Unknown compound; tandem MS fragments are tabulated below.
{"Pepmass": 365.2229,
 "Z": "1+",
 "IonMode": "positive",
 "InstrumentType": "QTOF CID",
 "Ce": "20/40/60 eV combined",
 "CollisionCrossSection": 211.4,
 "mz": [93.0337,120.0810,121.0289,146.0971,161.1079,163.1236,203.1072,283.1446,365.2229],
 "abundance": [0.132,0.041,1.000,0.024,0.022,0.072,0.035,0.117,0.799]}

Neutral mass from [M+H]+: 365.2229 - 1.0073 = 364.2156 Da.
The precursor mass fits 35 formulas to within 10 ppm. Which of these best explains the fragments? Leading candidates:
C23H28N2O2 +1.5 ppm, 100%
C20H29FN2O3 -1.6 ppm, 92%
C21H33O3P -3.0 ppm, 81%
C22H33ClO2 -3.5 ppm, 81%
C20H32N2O2S -7.8 ppm, 92%
The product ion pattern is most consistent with C23H28N2O2 (mass error +1.5 ppm, RDBE 11).
My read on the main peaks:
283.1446 C17H19N2O2+, loss of C6H10
203.1072 C13H15O2+, loss of C10H14N2
163.1236 C10H15N2+, loss of C13H14O2
121.0289 C7H5O2+, loss of C16H24N2
120.0810 C8H10N+, loss of C15H19NO2
93.0337 C6H5O+, loss of C17H24N2O
Q: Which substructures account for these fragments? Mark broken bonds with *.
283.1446 *Oc1ccc(C(=O)N2CCC(c3ccncc3)CC2)cc1
203.1072 *C(=O)c1ccc(OC2CCCCC2)cc1
163.1236 *N1CCC(c2ccncc2)CC1
121.0289 *Oc1ccc(C(*)=O)cc1
Our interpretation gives 4-{1-[4-(cyclohexyloxy)benzoyl]piperidin-4-yl}pyridine (C23H28N2O2): O=C(c1ccc(OC2CCCCC2)cc1)N1CCC(c2ccncc2)CC1
